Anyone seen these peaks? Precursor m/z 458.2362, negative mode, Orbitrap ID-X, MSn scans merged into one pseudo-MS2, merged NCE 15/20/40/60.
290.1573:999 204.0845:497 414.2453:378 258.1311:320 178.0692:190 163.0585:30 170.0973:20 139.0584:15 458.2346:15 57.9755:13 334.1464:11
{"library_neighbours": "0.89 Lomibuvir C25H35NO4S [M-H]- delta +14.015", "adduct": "[M-H]-", "formula": "C26H37NO4S", "groups": "carboxylic acid; amide; methoxy; thiophene", "smiles": "COC1CCC(N(C(=O)C2CCC(C)CC2)c2cc(C3=CCCCC3)sc2C(=O)O)CC1"}
